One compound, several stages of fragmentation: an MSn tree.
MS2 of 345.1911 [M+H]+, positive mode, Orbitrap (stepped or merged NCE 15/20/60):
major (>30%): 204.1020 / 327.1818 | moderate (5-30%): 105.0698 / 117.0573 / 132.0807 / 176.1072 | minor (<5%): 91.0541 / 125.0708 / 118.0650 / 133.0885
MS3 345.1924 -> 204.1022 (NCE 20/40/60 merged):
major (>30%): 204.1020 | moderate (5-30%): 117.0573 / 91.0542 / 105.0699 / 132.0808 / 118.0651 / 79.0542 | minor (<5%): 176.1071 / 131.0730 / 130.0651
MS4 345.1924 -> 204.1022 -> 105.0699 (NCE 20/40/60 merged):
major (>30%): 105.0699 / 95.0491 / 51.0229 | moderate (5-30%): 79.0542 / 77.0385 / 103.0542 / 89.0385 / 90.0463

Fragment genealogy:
C18H25N4O3+ -(C6H11N3O)-> C12H14NO2+
1. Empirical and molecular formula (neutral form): C18H24N4O3
2. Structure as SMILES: Cc1cc(C(=O)NCC(O)c2ccnn2C)ccc1N1CCOCC1
